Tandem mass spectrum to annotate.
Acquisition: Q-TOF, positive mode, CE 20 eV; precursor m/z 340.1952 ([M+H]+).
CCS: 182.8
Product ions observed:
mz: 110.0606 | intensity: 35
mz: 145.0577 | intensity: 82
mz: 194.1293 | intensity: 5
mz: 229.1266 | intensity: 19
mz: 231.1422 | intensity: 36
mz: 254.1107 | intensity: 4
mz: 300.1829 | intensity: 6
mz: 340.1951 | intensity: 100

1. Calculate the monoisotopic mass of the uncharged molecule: 339.1871
2. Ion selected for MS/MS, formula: C16H24F2N5O+
3. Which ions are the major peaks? 300.1829 C16H22N5O+; 231.1422 C10H17F2N4+; 229.1266 C10H15F2N4+; 145.0577 C6H7F2N2+; 110.0606 C6H8NO+
4. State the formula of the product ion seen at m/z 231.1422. C10H17F2N4+
5. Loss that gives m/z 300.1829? F2H2
6. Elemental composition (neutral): C16H23F2N5O
7. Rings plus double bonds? 7
8. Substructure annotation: tertiary amine, piperazine, pyrazole
9. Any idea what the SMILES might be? Cc1noc(C)c1CN1CCN(Cc2cn(C)nc2C(F)F)CC1
